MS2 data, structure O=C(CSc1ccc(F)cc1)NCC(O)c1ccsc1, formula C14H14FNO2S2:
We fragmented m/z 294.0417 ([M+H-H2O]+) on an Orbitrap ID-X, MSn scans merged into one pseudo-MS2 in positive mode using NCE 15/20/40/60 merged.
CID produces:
strong (>30%): 93.0572 97.0106 126.0370
medium (5-30%): 44.9793 65.0385 67.0416 82.0651 99.0262 109.0106 141.0167 149.0294 294.0419
weak (<5%): 55.0542 66.0464 92.0495 276.0312
